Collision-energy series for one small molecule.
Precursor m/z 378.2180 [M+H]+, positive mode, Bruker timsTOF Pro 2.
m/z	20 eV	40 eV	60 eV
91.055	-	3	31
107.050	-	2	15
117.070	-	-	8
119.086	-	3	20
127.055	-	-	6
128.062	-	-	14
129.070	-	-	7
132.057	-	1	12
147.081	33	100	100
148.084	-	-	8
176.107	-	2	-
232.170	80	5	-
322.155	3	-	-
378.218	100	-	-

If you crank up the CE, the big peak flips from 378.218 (C23H28N3O2+) to 147.081 (C10H11O+).
Which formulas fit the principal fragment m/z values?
232.170 C15H22NO+, 147.081 C10H11O+, 128.062 C10H8+, 119.086 C9H11+, 107.050 C7H7O+, 91.055 C7H7+
Which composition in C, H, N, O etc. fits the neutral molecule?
C23H27N3O2
Molecular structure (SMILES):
CCC(C)N(CCc1ccc2c(c1)CCO2)Cc1nc2ccccc2c(=O)[nH]1
